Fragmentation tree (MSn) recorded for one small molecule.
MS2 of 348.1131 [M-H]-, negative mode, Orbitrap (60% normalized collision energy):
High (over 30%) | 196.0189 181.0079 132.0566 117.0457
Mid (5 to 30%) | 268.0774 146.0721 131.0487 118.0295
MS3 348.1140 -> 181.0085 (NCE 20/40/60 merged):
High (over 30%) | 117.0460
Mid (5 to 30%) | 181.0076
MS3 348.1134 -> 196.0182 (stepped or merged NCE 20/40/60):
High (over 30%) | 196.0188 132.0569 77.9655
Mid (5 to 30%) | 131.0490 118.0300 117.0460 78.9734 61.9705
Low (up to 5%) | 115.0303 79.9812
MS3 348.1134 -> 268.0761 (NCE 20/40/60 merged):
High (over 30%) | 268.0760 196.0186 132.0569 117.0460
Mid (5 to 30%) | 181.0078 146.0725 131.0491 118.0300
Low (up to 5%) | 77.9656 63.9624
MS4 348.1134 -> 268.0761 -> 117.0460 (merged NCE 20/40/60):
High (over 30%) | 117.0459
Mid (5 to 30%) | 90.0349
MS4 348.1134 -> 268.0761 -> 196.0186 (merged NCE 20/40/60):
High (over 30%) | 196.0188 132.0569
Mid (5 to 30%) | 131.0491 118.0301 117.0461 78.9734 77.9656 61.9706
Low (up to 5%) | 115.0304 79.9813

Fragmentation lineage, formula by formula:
C15H18N5O3S- -(C8H13N3O)-> C7H5N2O2S-
C15H18N5O3S- -(C8H12N2O)-> C7H6N3O2S-
C15H18N5O3S- -(C4H4N2)-> C11H14N3O3S- -(C4H9NO3S)-> C7H5N2-
C15H18N5O3S- -(C4H4N2)-> C11H14N3O3S- -(C4H8O)-> C7H6N3O2S-
Predicted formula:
C15H19N5O3S
Putative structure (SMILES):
C(NS(=O)(=O)c1ccc(C#N)cc1NCc1ccn[nH]1)C(C)(C)O
